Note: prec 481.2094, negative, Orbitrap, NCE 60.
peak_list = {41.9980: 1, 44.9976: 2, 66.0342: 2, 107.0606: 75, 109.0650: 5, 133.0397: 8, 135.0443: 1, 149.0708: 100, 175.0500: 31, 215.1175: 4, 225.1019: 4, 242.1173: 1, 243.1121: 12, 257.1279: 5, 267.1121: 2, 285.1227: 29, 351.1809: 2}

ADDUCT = [M+HCOO]-
NEUTRAL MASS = 436.2111
CANDIDATE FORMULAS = C24H28N4O4 (+0.3 ppm), C18H29N8O3P (+2.7 ppm), C25H24N8 (-2.7 ppm), C19H36F4O2S2 (+4.4 ppm); 71 CHNOPSFCl formulas within 5 ppm
FORMULA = C24H28N4O4
GROUPS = amide, benzene ring
SMILES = c1ccc(NC(C)=O)cc1NC(=O)C1CCC(C(=O)Nc2cccc(NC(C)=O)c2)CC1
